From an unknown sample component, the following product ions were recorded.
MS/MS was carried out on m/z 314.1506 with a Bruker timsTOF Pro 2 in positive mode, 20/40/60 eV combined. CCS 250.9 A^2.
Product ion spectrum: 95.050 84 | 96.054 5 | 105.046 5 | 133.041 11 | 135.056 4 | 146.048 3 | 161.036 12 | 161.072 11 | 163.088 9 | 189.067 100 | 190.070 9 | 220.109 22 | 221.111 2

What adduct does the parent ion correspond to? [M+H]+. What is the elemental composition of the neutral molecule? C17H19N3O3. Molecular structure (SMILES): CCn1c(=O)[nH]c2cc(C(=O)N(C)Cc3ccc(C)o3)ccc21.
